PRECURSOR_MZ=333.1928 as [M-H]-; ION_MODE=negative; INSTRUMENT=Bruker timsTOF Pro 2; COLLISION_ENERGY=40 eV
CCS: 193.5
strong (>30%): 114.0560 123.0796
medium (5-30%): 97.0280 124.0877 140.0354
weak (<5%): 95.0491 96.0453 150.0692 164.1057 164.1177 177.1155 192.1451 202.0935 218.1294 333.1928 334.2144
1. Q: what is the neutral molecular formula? C17H26N4O3
2. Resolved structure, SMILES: CCCc1c(NC(=O)NC2CC(C(=O)O)C2)cnn1C1CCCC1
3. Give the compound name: (1r,3r)-3-{[(1-cyclopentyl-5-propyl-1H-pyrazol-4-yl)carbamoyl]amino}cyclobutane-1-carboxylic acid
